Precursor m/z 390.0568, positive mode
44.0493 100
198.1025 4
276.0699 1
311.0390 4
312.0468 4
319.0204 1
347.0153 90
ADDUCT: [M+H]+
FORMULA: C19H14Cl2FN3O
FRAGMENTS: 347.0153 C17H10Cl2FN2O+; 44.0493 C2H6N+
RDBE: 13
SMILES: c1cc(Cl)cc2c1NC(=O)C21NC(C)Cc2c1[nH]c1cc(Cl)c(F)cc21
NAME: Cipargamin
INSTRUMENT: Orbitrap ID-X
COLLISION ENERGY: NCE 20
